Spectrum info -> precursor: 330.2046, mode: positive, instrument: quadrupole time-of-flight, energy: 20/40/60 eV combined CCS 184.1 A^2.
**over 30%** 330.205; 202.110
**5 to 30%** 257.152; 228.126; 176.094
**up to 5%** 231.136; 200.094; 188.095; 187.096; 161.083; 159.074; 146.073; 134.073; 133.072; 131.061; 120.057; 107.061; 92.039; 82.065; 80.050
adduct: [M+H]+
formula: C16H23N7O
fragments: 257.152 C13H17N6+, 228.126 C12H14N5+, 202.110 C10H12N5+, 176.094 C8H10N5+, 120.057 C6H6N3+
groups: amide, tertiary amine, piperazine, pyrazole
name: N-ethyl-2-{4-[6-(3-methyl-1H-pyrazol-1-yl)pyridazin-3-yl]piperazin-1-yl}acetamide
smiles: CCNC(=O)CN1CCN(c2ccc(-n3ccc(C)n3)nn2)CC1
